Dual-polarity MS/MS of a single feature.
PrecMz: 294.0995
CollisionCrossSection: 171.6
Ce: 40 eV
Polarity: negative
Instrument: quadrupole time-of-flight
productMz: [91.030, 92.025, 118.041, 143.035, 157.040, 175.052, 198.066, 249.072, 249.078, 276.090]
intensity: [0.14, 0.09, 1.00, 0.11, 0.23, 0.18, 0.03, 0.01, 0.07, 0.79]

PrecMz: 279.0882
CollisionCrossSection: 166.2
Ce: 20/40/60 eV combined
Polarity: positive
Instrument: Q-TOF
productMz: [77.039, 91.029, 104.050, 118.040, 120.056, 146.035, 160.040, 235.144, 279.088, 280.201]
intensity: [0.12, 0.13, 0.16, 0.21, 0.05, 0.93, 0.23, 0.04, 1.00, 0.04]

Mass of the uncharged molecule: 295.1068 from 294.0995 as [M-H]-, 295.1075 from 279.0882 as [M+H-NH3]+.
formula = C15H13N5O2
fragments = from the [M-H]- precursor, 276.090 C15H10N5O-, 175.052 C9H7N2O2-, 157.040 C9H5N2O-, 143.035 C7H3N4-, 118.041 C6H4N3-
smiles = Cc1cccc(NC(=O)c2cn3cccnc3n2)c1C(N)=O
